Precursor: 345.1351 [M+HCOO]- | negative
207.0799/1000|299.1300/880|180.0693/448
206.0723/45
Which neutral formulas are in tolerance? C15H21FO5 (-1.3 ppm), C11H17F5N4 (-1.5 ppm), C19H16N4 (-2.0 ppm), C16H22F2OS (+3.2 ppm); 16 CHNOPSFCl formulas within 5 ppm
Anyone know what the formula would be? C19H16N4
Fragment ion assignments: 299.1300 C19H15N4-, 207.0799 C13H9N3-, 206.0723 C13H8N3-
Annotated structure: c1cncc(CNc2cccc(-c3nc4ccccc4[nH]3)c2)c1
Instrument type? Orbitrap ID-X, MSn scans merged into one pseudo-MS2
Which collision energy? stepped or merged NCE 15/20/40/60
